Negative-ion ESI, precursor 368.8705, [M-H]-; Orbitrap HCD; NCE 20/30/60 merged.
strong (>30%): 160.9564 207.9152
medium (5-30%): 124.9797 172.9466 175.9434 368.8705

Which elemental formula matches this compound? C12H6Cl4O3S
Proposed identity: Bithionoloxide
Canonical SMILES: c1c(Cl)cc(Cl)c(O)c1[S+]([O-])c1cc(Cl)cc(Cl)c1O
